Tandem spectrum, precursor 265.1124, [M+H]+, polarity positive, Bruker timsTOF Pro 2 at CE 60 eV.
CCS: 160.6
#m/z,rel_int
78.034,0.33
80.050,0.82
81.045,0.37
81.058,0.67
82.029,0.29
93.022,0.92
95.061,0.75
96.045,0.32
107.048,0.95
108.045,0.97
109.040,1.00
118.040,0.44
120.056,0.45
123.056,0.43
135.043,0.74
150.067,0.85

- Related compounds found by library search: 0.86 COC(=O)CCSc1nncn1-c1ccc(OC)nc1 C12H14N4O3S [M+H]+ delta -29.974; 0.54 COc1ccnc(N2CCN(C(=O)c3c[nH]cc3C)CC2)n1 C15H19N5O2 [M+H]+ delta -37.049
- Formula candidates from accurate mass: C13H22Cl2O (+1.3 ppm), C12H16N4OS (+2.4 ppm), C9H14F2N4O3 (+6.5 ppm), C11H20O5S (+7.5 ppm); 20 CHNOPSFCl formulas within 10 ppm
- what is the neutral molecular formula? C12H16N4OS
- Elemental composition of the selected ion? C12H17N4OS+
- Best-matching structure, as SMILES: O(C)c1ccc(-n2cnnc2SC(C)CC)cn1
